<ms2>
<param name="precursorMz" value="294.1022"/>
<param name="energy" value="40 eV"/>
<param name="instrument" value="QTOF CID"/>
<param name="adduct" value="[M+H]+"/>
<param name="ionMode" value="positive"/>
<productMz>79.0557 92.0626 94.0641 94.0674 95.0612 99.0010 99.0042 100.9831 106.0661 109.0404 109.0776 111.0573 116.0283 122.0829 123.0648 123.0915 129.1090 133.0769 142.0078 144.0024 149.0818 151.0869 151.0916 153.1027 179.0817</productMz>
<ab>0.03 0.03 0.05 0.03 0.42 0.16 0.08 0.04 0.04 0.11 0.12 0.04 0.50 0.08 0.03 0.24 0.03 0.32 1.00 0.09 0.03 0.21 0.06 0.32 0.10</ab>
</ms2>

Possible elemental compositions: C12H15N5O2S (+0.9 ppm), C11H20ClN3O2S (-5.3 ppm), C11H19NO6S (+5.5 ppm), C19H16ClN (-7.5 ppm), C10H14F3N5S (+9.3 ppm); 34 CHNOPSFCl formulas within 10 ppm. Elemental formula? C12H15N5O2S. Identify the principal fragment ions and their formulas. 142.0078 C4H4N3OS+; 116.0283 C3H6N3S+; 95.0612 C5H7N2+. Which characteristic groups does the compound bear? amide, pyrazole. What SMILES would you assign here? n1nc(C)sc1NC(=O)C1CCOC1c1cnn(C)c1.
